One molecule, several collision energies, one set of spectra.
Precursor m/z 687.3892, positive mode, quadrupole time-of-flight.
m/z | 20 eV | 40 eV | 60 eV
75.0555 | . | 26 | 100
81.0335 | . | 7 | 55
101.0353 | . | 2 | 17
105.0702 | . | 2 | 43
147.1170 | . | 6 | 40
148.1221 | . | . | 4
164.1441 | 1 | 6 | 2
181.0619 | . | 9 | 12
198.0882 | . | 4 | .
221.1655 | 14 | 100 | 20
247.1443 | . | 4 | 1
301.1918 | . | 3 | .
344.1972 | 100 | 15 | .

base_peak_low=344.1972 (C19H26N3O3+); base_peak_high=75.0555 (C2H7N2O+)
Question: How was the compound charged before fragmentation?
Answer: [2M+H]+
Question: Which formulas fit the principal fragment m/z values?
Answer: 344.1972 C19H26N3O3+, 221.1655 C13H21N2O+, 181.0619 C8H9N2O3+, 147.1170 C11H15+, 105.0702 C8H9+, 101.0353 C3H5N2O2+, 81.0335 C5H5O+, 75.0555 C2H7N2O+
Question: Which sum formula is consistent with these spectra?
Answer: C19H25N3O3
Question: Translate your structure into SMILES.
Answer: Cc1ccccc1CC(C)(C)NC(=O)CNC(=O)NCc1ccco1
